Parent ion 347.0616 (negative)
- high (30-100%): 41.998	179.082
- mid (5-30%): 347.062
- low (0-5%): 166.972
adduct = [M-H]-
candidate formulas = C9H14FN8O2PS (+1.9 ppm), C10H16F3N2O6P (-2.7 ppm), C10H13F5N4O2S (+2.7 ppm), C17H17ClN2O2S (-3.0 ppm), C14H12N4O7 (-4.9 ppm); 56 CHNOPSFCl formulas within 5 ppm
formula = C17H17ClN2O2S
smiles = CC1(C)CC(=O)CC(=NNC(=O)c2sc3ccccc3c2Cl)C1
name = 3-Chloro-N'-[(1Z)-3,3-dimethyl-5-oxocyclohexylidene]-1-benzothiophene-2-carbohydrazide
instrument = Orbitrap ID-X
collision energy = 30% (normalized)
